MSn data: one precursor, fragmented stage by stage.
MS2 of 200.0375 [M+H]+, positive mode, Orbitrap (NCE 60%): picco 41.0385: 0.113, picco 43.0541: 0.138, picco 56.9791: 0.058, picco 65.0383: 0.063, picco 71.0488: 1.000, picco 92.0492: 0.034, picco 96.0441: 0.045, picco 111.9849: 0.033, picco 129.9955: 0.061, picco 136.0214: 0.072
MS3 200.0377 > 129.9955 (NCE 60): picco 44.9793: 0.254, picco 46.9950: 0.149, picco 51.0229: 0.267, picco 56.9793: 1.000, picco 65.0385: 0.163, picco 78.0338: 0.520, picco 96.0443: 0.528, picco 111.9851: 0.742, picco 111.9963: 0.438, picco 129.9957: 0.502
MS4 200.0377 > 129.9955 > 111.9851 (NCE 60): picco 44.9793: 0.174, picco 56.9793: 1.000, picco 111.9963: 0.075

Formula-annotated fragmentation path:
C8H10NO3S+ -(C4H6O)-> C4H4NO2S+ -(H2O)-> C4H2NOS+
Q: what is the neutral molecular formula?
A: C8H9NO3S
Q: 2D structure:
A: O=C(O)c1csc(C2CCCO2)n1
Q: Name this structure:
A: 2-(oxolan-2-yl)-1,3-thiazole-4-carboxylic acid
